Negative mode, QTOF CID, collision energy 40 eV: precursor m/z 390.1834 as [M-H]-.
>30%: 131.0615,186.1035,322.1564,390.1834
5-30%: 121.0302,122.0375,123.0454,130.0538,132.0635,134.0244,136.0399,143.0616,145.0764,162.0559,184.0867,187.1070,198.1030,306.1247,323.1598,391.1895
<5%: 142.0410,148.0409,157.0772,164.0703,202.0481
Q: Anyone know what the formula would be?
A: C23H25N3O3
Q: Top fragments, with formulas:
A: 322.1564 C19H20N3O2-, 306.1247 C18H16N3O2-, 186.1035 C11H12N3-, 145.0764 C9H9N2-, 143.0616 C9H7N2-, 131.0615 C8H7N2-, 130.0538 C8H6N2-, 123.0454 C7H7O2-
Q: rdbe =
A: 13
Q: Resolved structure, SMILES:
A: c1cc(OC(=O)C2CC2)c(OC)cc1CN1CCCC1c1nc2ccccc2[nH]1
